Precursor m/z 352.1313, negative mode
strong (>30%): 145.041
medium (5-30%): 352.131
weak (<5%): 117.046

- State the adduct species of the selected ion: [M-H]-
- MolecularFormula: C19H19N3O4
- What's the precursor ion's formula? C19H18N3O4-
- Note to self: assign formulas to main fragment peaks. 145.041 C8H5N2O-
- Index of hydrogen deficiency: 12
- Name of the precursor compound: N-(2,5-dimethoxyphenyl)-3-(4-oxo-1,4-dihydrocinnolin-1-yl)propanamide
- Which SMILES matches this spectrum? COc1ccc(OC)c(NC(=O)CCn2ncc(=O)c3ccccc32)c1
- Instrument: Bruker timsTOF Pro 2
- Collision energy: stepped 20/40/60 eV
- Collision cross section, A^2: 185.2
